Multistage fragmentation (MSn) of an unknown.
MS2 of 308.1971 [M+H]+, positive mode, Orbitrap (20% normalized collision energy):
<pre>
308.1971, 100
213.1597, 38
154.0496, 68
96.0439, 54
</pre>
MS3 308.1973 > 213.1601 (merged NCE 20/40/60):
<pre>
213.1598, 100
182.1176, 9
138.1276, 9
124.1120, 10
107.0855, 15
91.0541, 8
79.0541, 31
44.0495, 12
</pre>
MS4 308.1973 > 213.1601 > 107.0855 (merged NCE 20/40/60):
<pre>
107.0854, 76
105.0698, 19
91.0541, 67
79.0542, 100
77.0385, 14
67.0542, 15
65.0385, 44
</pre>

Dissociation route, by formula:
C16H26N3O3+ -(C5H5NO)-> C11H21N2O2+ -(C3H10N2O2)-> C8H11+
- State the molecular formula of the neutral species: C16H25N3O3
- Structural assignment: Cc1cnc(COCC(=O)N2CCC3(CCCN3C)CC2)o1
